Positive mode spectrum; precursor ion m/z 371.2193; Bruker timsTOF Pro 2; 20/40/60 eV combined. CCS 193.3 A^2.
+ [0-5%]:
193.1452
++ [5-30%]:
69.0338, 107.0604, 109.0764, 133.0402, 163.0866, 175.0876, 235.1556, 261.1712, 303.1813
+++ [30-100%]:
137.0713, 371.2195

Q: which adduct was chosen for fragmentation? [M+H]+. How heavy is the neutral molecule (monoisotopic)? 370.2117. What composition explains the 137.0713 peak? C7H9N2O+. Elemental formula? C19H26N6O2. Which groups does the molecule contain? amide; tertiary amine; pyridine; piperazine; pyrazole. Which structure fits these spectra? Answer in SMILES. CC(=O)N1CCN(Cc2cccc(NC(=O)CCCn3cccn3)n2)CC1.
